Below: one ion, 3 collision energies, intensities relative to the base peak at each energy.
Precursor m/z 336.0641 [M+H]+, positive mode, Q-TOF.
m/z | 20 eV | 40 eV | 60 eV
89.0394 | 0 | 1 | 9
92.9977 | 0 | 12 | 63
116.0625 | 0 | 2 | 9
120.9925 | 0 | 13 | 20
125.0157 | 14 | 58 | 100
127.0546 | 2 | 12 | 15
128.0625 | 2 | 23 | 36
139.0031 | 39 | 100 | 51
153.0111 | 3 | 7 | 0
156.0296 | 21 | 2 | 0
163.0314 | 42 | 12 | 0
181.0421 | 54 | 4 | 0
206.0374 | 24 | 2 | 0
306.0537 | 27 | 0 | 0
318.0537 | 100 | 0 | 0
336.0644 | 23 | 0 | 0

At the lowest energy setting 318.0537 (C16H13ClNO4+) is the base peak; at the highest, 125.0157 (C7H6Cl+) is.
{"fragments": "318.0537 C16H13ClNO4+; 306.0537 C15H13ClNO4+; 206.0374 C11H9ClNO+; 181.0421 C10H10ClO+; 163.0314 C10H8Cl+; 156.0296 C6H6NO4+; 139.0031 C6H3O4+; 128.0625 C10H8+", "formula": "C16H14ClNO5", "smiles": "O=C(O)c1coc(C(=O)NC2CCOC2c2ccc(Cl)cc2)c1", "name": "5-{[2-(4-chlorophenyl)oxolan-3-yl]carbamoyl}furan-3-carboxylic acid"}
